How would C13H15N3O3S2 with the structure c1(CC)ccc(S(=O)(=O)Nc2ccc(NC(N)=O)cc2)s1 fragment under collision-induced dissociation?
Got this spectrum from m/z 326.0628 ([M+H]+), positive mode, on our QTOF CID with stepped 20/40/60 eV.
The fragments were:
large, >30% | 107.061
medium, 5-30% | 80.050 / 150.067 / 326.063
